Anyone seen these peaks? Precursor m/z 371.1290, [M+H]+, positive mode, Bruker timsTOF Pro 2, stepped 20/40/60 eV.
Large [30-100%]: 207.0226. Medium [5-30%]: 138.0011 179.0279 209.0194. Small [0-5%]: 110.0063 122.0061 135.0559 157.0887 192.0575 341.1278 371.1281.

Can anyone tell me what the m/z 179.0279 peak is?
C8H7N2OS+
Name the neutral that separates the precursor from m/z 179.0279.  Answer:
C9H12N4O
Which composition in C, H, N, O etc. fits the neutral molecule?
C17H18N6O2S
Q: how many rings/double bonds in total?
12
Q: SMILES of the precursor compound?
Cc1c(C(=O)N2CCN(c3cnccn3)CC2)sc2ncn(C)c(=O)c12
